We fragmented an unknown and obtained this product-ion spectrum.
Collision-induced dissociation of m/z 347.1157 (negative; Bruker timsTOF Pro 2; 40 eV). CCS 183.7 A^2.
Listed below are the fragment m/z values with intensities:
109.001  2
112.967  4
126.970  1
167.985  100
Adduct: [M-H]-
Formula: C14H19F3N4OS
Smiles: O=C(Nc1nnc(C(F)(F)F)s1)NC1CCC2CCCCC2C1
